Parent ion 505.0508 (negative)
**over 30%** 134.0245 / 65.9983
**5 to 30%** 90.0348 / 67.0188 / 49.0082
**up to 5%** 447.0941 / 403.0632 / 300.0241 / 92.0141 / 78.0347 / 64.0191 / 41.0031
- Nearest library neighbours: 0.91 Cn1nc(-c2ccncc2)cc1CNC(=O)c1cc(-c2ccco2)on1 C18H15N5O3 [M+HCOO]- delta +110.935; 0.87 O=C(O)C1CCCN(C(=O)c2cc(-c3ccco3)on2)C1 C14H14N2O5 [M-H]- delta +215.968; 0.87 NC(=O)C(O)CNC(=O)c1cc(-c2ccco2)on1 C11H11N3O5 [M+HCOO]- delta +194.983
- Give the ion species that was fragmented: [M+Cl]-
- Molecular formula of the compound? C20H12F6N4O3
- Deduce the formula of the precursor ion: C20H12ClF6N4O3-
- Assign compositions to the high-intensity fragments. 134.0245 C7H4NO2-; 90.0348 C6H4N-; 67.0188 C4H3O-; 65.9983 C3NO-; 49.0082 C4H-
- Groups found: amide; benzene ring; furan; pyrazole; trifluoromethyl
- Output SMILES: c1coc(-c2cc(C(=O)Nc3cnn(Cc4ccc(C(F)(F)F)cc4C(F)(F)F)c3)no2)c1
- Which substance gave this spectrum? Ceapin-A7
- Which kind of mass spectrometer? Orbitrap ID-X, MSn scans merged into one pseudo-MS2
- Energy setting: stepped or merged NCE 15/20/40/60
